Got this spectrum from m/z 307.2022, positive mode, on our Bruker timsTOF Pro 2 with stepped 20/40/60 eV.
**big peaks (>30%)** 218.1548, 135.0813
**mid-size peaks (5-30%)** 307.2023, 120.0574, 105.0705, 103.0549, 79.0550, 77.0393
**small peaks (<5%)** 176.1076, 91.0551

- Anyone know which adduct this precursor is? [M+H]+
- exact_mass_neutral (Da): 306.1943
- Precursor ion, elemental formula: C17H27N2O3+
- Major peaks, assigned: 218.1548 C14H20NO+; 135.0813 C9H11O+; 105.0705 C8H9+
- Composition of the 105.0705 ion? C8H9+
- Proposed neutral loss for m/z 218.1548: C3H7NO2
- What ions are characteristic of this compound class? 91.0551 = benzyl/tropylium, 77.0393 = phenyl
- Neutral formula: C17H26N2O3
- Determine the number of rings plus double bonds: 6
- functional_groups: carboxylic acid, methoxy, tertiary amine, benzene ring, piperidine
- Tentative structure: COc1ccc(CCN2CCC(N(C)CC(=O)O)CC2)cc1
- Name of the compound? 2-({1-[2-(4-methoxyphenyl)ethyl]piperidin-4-yl}(methyl)amino)acetic acid
